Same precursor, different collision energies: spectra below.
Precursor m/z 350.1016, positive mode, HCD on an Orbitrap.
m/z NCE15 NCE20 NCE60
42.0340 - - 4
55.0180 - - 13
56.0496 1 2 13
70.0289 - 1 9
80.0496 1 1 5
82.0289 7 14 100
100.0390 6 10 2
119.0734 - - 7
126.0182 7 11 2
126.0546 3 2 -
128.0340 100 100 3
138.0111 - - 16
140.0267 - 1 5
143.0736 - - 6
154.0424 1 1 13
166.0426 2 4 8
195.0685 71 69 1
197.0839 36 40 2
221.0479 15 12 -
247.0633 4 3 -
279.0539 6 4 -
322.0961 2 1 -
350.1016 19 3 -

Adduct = [M+H]+
Formula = C15H16ClN5O3
Smiles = O=C(O)Cn1cc(C(=O)N2CCN(c3cccc(Cl)c3)CC2)nn1
